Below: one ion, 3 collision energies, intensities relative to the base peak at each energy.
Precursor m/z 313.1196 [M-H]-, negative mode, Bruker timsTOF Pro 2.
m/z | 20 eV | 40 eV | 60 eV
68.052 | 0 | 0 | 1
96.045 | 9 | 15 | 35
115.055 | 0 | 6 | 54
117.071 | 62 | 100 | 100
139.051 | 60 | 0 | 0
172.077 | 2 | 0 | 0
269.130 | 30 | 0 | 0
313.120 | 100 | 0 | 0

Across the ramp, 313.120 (C17H17N2O4-) is the base peak at the low end and 117.071 (C9H9-) at the high end.
Empirical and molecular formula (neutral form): C17H18N2O4. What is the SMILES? Cc1nc(C)c(C(=O)N2CC(C(=O)O)C(c3ccccc3)C2)o1. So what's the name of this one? rac-(3R,4R)-1-(2,4-dimethyl-1,3-oxazole-5-carbonyl)-4-phenylpyrrolidine-3-carboxylic acid.
